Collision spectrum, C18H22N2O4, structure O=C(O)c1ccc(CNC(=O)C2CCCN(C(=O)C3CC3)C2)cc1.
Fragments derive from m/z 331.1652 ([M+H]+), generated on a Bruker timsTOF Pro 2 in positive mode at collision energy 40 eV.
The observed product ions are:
263.139 17.3 [C14H19N2O3+]
245.129 7.1 [C14H17N2O2+]
234.111 9.8
180.103 4.8 [C10H14NO2+]
152.108 22.5 [C9H14NO+]
135.045 34.8 [C8H7O2+]
134.061 3.1 [C8H8NO+]
112.077 75.6 [C6H10NO+]
110.061 5.5 [C6H8NO+]
107.050 7.2 [C7H7O+]
84.081 100.0 [C5H10N+]
69.034 12.8 [C4H5O+]
